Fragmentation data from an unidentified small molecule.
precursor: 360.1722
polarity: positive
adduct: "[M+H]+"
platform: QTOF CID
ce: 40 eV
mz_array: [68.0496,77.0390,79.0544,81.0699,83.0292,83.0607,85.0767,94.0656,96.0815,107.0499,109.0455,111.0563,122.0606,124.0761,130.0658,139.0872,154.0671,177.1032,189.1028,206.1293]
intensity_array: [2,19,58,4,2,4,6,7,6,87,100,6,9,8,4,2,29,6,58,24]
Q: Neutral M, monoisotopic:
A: 359.1645
Q: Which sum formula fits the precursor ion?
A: C19H23FN3O3+
Q: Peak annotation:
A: 206.1293 C11H16N3O+, 189.1028 C11H13N2O+, 154.0671 C8H9FNO+, 124.0761 C7H10NO+, 122.0606 C7H8NO+, 109.0455 C7H6F+, 79.0544 C6H7+, 77.0390 C6H5+
Q: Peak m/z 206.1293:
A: C11H16N3O+
Q: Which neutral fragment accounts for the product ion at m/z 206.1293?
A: C8H7FO2
Q: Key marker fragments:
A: 109.0455 = fluorobenzyl, 77.0390 = phenyl
Q: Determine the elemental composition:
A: C19H22FN3O3
Q: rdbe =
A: 10
Q: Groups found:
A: amide; alcohol; benzene ring; aryl fluoride
Q: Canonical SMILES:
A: O=C(Cc1ccccc1F)NCC1CC(c2nc(C3CC3)no2)CC1O
